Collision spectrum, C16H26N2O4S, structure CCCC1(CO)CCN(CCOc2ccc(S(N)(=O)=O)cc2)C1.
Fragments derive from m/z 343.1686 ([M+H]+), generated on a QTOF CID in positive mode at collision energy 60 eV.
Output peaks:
68.0497 (97, C4H6N+), 75.0231 (60, C6H3+), 77.0389 (72, C6H5+), 82.0653 (440, C5H8N+), 86.0603 (72, C4H8NO+), 91.0546 (191, C7H7+), 96.0811 (999, C6H10N+), 110.0967 (246, C7H12N+), 112.1125 (116, C7H14N+), 119.0494 (66, C8H7O+), 124.1125 (107, C8H14N+), 156.1391 (98, C9H18NO+)
CCS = 179.6
